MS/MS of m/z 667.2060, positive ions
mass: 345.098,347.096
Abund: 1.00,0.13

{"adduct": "[2M+Na]+", "formula": "C16H19ClN2O3", "instrument": "Bruker timsTOF Pro 2", "collision_energy": "40 eV", "ccs": "244.1"}
